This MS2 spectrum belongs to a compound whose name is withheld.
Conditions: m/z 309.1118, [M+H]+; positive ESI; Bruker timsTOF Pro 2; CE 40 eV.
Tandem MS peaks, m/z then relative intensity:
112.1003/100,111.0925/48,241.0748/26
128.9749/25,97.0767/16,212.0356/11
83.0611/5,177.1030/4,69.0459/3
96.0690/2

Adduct [M+H]+ -> M = 309.1118 - 1.0073 = 308.1045 Da
Accurate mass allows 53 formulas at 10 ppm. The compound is C14H17ClN4O2 (+1.7 ppm, 8 rings plus double bonds).
The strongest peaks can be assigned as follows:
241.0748 C11H14ClN2O2+, loss of C3H4N2
212.0356 C9H9ClN2O2+, loss of C5H9N2
177.1030 C10H13N2O+, loss of C4H5ClN2O
128.9749 C5H2ClO2+, loss of C9H16N4
112.1003 C6H12N2+, loss of C8H6ClN2O2
111.0925 C6H11N2+, loss of C8H7ClN2O2
97.0767 C5H9N2+, loss of C9H9ClN2O2
83.0611 C4H7N2+, loss of C10H11ClN2O2
69.0459 C3H5N2+, loss of C11H13ClN2O2
Which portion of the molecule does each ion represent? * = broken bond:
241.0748 *C1CN(C(=O)c2ccc(Cl)o2)CCN1CC
212.0356 *C1CN(C(=O)c2ccc(Cl)o2)CCN1*
128.9749 *C(=O)c1ccc(Cl)o1
112.1003 *C1CN(*)CCN1CC
The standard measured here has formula C14H17ClN4O2 and structure CCN1CCN(C(=O)c2ccc(Cl)o2)CC1c1ncc[nH]1.
